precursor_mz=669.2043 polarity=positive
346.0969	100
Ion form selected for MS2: [2M+Na]+. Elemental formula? C18H14FN3O2. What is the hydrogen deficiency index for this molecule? 13. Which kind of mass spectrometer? Bruker timsTOF Pro 2. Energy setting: 40 eV. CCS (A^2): 249.6.
